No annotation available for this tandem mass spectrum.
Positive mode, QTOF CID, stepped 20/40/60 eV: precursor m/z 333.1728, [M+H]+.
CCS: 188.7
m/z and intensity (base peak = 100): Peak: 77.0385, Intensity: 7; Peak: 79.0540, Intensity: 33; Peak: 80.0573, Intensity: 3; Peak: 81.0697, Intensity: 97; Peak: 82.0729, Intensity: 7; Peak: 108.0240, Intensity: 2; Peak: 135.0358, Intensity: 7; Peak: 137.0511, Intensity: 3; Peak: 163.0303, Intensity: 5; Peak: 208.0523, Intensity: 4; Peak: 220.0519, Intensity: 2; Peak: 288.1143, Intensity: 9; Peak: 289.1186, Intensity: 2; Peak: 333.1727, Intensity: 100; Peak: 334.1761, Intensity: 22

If [M+H]+ is correct, the neutral compound is 333.1728 - 1.0073 = 332.1655 Da.
Accurate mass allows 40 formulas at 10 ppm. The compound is C17H21FN4O2 (+2.0 ppm, 9 rings plus double bonds).
Here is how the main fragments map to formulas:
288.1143 C15H15FN3O2+, loss of dimethylamine or ethylamine (C2H7N)
208.0523 C9H7FN3O2+, loss of C8H15N
163.0303 C8H4FN2O+, loss of C9H18N2O
135.0358 C7H4FN2+, loss of C10H18N2O2
81.0697 C6H9+, loss of C11H13FN4O2
79.0540 C6H7+, loss of C11H15FN4O2
77.0385 C6H5+, loss of C11H17FN4O2; phenyl
The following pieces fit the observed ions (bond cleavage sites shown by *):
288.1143 *C1(CNC(=O)C(=O)Nc2ccc(F)c(C#N)c2)CCCC1
208.0523 *NC(=O)C(=O)Nc1ccc(F)c(C#N)c1
163.0303 *C(=O)Nc1ccc(F)c(C#N)c1
135.0358 *Nc1ccc(F)c(C#N)c1
The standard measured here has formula C17H21FN4O2 and structure C(=O)(Nc1ccc(F)c(C#N)c1)C(=O)NCC1(N(C)C)CCCC1.
